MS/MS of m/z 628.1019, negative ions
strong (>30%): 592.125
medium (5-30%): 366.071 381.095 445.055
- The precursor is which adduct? [M+Cl]-
- Molecular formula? C34H27NO5S2
- What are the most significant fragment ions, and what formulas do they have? 592.125 C34H26NO5S2-, 381.095 C25H17O2S-
- Structural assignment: O=S1(=O)Cc2cc(C(=O)NCc3ccc(C)cc3)sc2-c2ccc(-c3ccccc3C(=O)c3ccc(OC)cc3)cc21
- Which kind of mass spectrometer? Orbitrap ID-X
- Which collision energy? NCE 15/20/60 merged
